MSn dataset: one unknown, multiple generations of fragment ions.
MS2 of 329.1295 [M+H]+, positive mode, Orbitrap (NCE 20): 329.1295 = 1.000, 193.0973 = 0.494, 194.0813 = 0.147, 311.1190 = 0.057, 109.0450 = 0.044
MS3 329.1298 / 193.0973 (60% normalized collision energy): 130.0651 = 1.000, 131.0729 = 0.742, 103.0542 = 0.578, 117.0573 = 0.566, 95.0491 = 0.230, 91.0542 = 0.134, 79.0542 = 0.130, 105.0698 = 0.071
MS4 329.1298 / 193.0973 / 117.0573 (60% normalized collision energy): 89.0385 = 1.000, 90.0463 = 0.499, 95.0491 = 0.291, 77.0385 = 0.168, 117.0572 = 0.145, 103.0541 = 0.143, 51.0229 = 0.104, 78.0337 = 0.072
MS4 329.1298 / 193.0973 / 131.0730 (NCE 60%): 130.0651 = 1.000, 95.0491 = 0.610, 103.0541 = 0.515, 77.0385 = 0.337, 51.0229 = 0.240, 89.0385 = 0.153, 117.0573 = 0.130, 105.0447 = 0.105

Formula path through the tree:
C18H18FN2O3+, minus C8H5FO gives C10H13N2O2+, minus C2H6NO2 gives C8H7N+
C18H18FN2O3+, minus C8H5FO gives C10H13N2O2+, minus CH4NO2 gives C9H9N+
Give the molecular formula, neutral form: C18H17FN2O3
Any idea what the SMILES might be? O=C(Cc1ccc(F)cc1)NCc1ccc(C(=O)O)c(C2CC2)n1
